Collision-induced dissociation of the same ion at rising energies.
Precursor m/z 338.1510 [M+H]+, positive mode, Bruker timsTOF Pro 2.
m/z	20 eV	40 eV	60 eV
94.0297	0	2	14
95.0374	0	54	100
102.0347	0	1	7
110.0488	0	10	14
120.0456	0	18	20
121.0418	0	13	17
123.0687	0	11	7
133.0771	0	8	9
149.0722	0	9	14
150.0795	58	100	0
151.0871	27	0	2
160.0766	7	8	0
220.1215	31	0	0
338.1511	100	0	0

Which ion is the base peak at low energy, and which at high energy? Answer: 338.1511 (C19H20N3O3+) and 95.0374 (C5H5NO+), respectively.
Fragment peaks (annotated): 220.1215 C12H16N2O2+; 151.0871 C8H11N2O+; 150.0795 C8H10N2O+; 149.0722 C8H9N2O+; 123.0687 C7H9NO+; 121.0418 C6H5N2O+; 120.0456 C7H6NO+; 110.0488 C5H6N2O+. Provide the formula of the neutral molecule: C19H19N3O3. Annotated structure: CC1CN(C(=O)C(C)(C)Oc2ccc(C#N)cc2)c2cccnc2O1.
